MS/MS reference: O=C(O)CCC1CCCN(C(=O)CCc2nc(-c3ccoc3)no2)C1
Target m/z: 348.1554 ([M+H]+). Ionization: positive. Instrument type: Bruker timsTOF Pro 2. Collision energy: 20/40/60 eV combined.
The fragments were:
# Large (>30%)
348.157 [C17H22N3O5+], 240.124, 191.046 [C9H7N2O3+], 163.051 [C8H7N2O2+], 140.108 [C8H14NO+]
# Medium (5-30%)
135.056 [C7H7N2O+], 123.082 [C8H11O+], 96.082 [C6H10N+]
Collision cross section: 182.9
